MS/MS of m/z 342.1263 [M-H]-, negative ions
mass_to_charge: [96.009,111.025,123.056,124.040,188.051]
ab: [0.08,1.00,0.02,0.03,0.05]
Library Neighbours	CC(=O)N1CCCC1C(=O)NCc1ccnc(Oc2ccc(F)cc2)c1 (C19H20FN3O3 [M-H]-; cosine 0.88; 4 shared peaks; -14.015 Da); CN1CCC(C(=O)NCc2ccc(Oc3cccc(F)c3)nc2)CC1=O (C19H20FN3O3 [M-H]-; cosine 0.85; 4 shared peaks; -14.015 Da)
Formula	C18H18FN3O3
Rdbe	11
Smiles	CN1CC(C(=O)NCc2ccnc(Oc3ccc(F)cc3)c2)CC1=O
Instrument	Bruker timsTOF Pro 2
Collision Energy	60 eV
Ccs	189.1
